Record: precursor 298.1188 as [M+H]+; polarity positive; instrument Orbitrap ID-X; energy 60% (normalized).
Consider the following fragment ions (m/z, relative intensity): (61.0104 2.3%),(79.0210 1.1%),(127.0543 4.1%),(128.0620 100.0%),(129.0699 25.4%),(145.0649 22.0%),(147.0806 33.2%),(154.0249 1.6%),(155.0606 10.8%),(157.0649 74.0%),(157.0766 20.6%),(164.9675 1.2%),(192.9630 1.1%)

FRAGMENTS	157.0649 C11H9O+; 145.0649 C10H9O+; 129.0699 C10H9+; 128.0620 C10H8+; 127.0543 C10H7+
FORMULA	C16H15N3O3
RDBE	11
SMILES	COC(=O)c1[nH]ncc1NC(=O)c1ccc2c(c1)CCC=C2
